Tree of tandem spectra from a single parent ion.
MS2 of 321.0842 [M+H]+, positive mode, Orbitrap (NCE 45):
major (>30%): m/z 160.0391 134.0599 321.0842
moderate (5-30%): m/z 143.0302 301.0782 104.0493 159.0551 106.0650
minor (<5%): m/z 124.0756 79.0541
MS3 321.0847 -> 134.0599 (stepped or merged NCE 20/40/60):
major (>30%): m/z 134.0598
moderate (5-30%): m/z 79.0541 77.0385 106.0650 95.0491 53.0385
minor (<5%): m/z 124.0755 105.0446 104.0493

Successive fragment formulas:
C16H12F3N2O2+ -(C8H4F3NO)-> C8H8NO+
1. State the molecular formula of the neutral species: C16H11F3N2O2
2. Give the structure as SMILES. Cc1ccc2oc(C(=O)Nc3ccc(C(F)(F)F)cc3)cc2n1
